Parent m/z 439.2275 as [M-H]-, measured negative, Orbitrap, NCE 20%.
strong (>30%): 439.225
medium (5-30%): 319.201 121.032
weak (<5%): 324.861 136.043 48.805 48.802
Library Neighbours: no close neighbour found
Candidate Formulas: C22H33F5O3 (-0.5 ppm), C22H36N2O5S (+0.6 ppm), C20H38F2N2O2S2 (+1.1 ppm), C23H29FN6O2 (+2.7 ppm); 54 CHNOPSFCl formulas within 5 ppm
Formula: C22H36N2O5S
Smiles: C(CCCC1CCNCC1)Oc1ccc(CC(NS(=O)(=O)CCCC)C(=O)O)cc1
Name: tirofiban
